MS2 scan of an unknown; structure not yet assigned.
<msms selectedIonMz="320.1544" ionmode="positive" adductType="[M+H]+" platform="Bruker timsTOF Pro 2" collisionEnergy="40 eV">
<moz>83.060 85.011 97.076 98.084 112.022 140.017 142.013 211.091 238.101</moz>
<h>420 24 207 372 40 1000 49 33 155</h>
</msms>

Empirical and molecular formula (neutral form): C15H21N5OS
SMILES: CCc1ncsc1C(=O)N1CCN(C)C(c2nccn2C)C1
Annotated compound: 4-(4-ethyl-1,3-thiazole-5-carbonyl)-1-methyl-2-(1-methyl-1H-imidazol-2-yl)piperazine
